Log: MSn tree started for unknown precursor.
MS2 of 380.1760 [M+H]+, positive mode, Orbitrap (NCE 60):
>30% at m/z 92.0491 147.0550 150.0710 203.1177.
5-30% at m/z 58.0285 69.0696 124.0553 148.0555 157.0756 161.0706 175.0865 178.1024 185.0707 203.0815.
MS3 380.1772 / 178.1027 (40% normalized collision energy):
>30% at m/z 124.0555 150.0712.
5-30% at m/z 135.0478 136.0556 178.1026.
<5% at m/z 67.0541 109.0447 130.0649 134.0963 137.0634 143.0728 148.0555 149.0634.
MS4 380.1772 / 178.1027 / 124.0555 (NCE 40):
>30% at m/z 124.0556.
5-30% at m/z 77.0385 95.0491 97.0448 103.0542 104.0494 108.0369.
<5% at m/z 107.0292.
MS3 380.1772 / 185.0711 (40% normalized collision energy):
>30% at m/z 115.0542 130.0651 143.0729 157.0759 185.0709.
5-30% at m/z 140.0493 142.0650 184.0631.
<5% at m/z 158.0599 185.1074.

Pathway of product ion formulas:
C22H23FN3O2+, minus C11H10N2O2 gives C11H13FN+, minus C4H6 gives C7H7FN+
C22H23FN3O2+, minus C11H14FNO gives C11H9N2O+
- Proposed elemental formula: C22H22FN3O2
- Translate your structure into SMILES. O=C(CCCc1ccc2[nH]c(=O)[nH]c2c1)N1CC2(CCC2)c2c(F)cccc21
